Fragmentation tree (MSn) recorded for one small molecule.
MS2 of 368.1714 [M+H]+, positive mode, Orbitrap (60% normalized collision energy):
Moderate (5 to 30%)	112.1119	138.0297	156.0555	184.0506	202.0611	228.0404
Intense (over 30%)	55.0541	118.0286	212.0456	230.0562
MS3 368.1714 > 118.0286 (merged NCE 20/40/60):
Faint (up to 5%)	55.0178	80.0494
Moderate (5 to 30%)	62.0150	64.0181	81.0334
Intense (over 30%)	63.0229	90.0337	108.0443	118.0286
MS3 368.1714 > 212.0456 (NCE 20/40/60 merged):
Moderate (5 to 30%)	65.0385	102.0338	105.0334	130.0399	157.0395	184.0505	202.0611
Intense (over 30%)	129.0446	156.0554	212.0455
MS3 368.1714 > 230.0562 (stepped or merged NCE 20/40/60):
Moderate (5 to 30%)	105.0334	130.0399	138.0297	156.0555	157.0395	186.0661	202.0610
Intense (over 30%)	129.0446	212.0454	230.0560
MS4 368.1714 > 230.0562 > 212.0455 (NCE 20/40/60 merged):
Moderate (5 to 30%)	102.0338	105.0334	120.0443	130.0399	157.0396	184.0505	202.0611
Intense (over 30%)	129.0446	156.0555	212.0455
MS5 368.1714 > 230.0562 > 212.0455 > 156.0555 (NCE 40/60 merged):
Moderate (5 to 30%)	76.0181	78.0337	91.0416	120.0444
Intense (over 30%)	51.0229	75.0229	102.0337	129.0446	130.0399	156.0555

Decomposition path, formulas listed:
C19H22N5O3+ -(C8H16N2O)-> C11H6N3O2+
What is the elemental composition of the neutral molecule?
C19H21N5O3
Structure, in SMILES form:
CC1CCCCCN1C(=O)c1cc(-c2ccco2)n2cnc(C(N)=O)c2n1
Q: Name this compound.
4-(furan-2-yl)-2-(2-methylazepane-1-carbonyl)imidazo[1,5-a]pyrimidine-8-carboxamide
